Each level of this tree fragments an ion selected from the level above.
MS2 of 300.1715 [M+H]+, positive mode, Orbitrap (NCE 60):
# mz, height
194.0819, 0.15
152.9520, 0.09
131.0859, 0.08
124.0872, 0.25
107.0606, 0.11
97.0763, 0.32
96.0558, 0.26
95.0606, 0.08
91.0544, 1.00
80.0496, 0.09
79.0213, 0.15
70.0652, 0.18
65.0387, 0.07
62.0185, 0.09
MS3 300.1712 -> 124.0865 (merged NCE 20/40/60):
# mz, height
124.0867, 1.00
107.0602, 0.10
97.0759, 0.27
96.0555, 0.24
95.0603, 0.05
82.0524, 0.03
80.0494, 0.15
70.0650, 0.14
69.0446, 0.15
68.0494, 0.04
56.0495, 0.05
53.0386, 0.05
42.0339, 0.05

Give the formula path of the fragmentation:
C17H22N3O2+ -(C11H12O2)-> C6H10N3+
- what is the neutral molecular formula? C17H21N3O2
- Top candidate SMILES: CC(O)(CCc1ccccc1)C(=O)N1CCCc2[nH]ncc21
- Identified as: 2-hydroxy-2-methyl-4-phenyl-1-{2H,4H,5H,6H,7H-pyrazolo[4,3-b]pyridin-4-yl}butan-1-one
